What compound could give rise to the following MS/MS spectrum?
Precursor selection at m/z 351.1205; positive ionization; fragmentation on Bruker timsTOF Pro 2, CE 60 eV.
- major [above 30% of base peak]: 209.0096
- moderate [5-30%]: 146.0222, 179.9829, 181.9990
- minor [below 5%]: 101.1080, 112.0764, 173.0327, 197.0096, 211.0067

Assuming [M+H]+, what neutral mass results? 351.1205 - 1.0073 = 350.1132 Da.
101 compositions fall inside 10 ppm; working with C14H18ClF3N4O (+3.1 ppm; RDBE 6).
Major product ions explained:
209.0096 C7H5ClF3N2+, loss of C7H14N2O
197.0096 C6H5ClF3N2+, loss of C8H14N2O
181.9990 C6H4ClF3N+, loss of C8H15N3O
179.9829 C6H2ClF3N+, loss of C8H17N3O
173.0327 C7H4F3N2+, loss of C7H15ClN2O
146.0222 C6H3F3N+, loss of C8H16ClN3O
101.1080 C5H13N2+, loss of C9H6ClF3N2O
Verdict: O=C(CCNc1ncc(C(F)(F)F)cc1Cl)N1CCCNCC1 (formula C14H18ClF3N4O).
